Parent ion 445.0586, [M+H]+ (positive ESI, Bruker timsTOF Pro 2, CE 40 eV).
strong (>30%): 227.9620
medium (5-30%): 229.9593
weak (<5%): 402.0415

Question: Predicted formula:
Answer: C19H14Cl2N6O3
Question: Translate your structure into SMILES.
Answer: CCn1nnnc1-c1cccc(NC(=O)CN2C(=O)c3cc(Cl)c(Cl)cc3C2=O)c1
